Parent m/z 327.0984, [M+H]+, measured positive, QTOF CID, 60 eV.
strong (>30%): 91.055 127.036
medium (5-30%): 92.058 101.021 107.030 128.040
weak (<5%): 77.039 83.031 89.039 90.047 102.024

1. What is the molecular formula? C15H16F2N2O2S
2. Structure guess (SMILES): CNS(=O)(=O)c1cccc(CNCc2cc(F)ccc2F)c1
3. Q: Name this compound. 3-({[(2,5-difluorophenyl)methyl]amino}methyl)-N-methylbenzene-1-sulfonamide
